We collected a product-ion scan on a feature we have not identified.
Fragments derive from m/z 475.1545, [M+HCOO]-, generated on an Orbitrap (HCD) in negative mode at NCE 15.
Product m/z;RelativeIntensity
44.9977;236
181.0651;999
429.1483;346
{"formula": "C22H26N2O5S", "smiles": "COC1(CNC(=O)C2c3ccccc3Oc3ccccc32)CCN(S(C)(=O)=O)CC1", "name": "N-[(1-methanesulfonyl-4-methoxypiperidin-4-yl)methyl]-9H-xanthene-9-carboxamide"}
